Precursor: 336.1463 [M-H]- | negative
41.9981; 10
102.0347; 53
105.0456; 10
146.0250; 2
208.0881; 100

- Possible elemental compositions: C10H20F5N5O2 (-0.4 ppm), C18H19N5O2 (-0.9 ppm), C10H23N7O4S (+1.0 ppm), C9H21FN9O2P (-1.2 ppm), C12H24ClF4N3O (-2.5 ppm); 18 CHNOPSFCl formulas within 5 ppm
- Which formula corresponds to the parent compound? C18H19N5O2
- Precursor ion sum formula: C18H18N5O2-
- Informative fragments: 41.9981 = cyanate
- Canonical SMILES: c12ccccc1cnn2-c1ccc(NC(=O)CCNC(=O)NC)cc1
- MS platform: Orbitrap ID-X
- CE: 60% (normalized)
